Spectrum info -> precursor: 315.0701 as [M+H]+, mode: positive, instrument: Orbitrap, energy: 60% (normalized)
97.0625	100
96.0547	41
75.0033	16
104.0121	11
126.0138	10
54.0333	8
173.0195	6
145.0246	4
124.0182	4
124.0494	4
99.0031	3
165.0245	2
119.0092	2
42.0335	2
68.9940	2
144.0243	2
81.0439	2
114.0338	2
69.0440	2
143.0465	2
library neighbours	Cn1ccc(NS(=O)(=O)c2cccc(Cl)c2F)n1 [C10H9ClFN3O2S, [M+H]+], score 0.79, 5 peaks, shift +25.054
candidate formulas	C12H9F3N4O3 (+0.5 ppm), C15H11FN4OS (-3.0 ppm), C11H13F3O7 (+4.7 ppm); 37 CHNOPSFCl formulas within 5 ppm
formula	C12H9F3N4O3
smiles	Cn1ccc(NC(=O)c2ccc(C(F)(F)F)cc2[N+](=O)[O-])n1
